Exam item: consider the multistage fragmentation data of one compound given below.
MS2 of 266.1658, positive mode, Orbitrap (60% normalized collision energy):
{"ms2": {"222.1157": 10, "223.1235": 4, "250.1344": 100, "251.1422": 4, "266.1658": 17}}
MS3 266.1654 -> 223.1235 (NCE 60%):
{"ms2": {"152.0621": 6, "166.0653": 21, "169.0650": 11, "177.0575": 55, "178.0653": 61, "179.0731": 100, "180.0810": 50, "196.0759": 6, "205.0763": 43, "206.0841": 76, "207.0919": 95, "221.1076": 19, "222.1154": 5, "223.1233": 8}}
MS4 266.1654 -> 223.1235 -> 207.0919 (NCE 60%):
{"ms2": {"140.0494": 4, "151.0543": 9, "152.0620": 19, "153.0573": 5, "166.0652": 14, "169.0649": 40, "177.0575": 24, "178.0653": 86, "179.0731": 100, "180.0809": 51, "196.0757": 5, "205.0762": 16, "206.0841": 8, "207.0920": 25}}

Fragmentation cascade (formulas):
C17H20N3+ -(C2H5N)-> C15H15N2+ -(CH4)-> C14H11N2+
ADDUCT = [M+H]+
FORMULA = C17H19N3
SMILES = CN(C)c1ccc2cc3ccc(N(C)C)cc3nc2c1
NAME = Acridine orange
